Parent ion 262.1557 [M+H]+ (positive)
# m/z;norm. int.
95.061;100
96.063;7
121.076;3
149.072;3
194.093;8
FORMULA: C14H19N3O2
PRECURSOR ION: C14H20N3O2+
FRAGMENTS: 194.093 C9H12N3O2+; 95.061 C5H7N2+
NAME: 1-cyclopentyl-3-[(1-methyl-1H-pyrazol-4-yl)methyl]pyrrolidine-2,5-dione
SMILES: Cn1cc(CC2CC(=O)N(C3CCCC3)C2=O)cn1
INSTRUMENT: Bruker timsTOF Pro 2
COLLISION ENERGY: 40 eV
CCS: 168.6
